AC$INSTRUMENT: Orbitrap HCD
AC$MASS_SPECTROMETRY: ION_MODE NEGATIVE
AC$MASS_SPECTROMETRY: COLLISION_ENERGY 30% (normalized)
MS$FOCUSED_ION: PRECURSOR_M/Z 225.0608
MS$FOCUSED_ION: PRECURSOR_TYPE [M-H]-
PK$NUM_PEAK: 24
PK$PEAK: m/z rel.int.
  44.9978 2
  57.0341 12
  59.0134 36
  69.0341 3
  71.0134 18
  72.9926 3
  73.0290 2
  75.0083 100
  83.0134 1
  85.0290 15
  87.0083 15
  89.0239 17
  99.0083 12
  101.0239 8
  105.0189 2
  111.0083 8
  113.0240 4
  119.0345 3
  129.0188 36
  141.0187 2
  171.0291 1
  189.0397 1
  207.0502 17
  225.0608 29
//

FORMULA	C7H14O8
NAME	Glucoheptonic acid
SMILES	C(O)C(O)C(O)C(O)C(O)C(O)C(=O)O
